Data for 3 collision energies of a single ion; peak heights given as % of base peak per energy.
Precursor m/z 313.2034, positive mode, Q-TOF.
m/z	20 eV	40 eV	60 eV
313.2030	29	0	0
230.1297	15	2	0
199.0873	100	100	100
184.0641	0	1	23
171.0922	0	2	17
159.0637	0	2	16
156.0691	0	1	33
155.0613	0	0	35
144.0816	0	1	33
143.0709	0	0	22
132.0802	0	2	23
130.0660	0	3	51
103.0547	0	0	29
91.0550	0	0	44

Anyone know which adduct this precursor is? [M+H]+. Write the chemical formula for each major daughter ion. 230.1297 C13H16N3O+; 199.0873 C12H11N2O+; 184.0641 C11H8N2O+; 171.0922 C11H11N2+; 156.0691 C10H8N2+; 155.0613 C10H7N2+; 91.0550 C7H7+. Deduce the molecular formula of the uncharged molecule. C18H24N4O. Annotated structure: Cc1ccccc1-n1ncc(C(=O)N(C)C2CCNCC2)c1C.
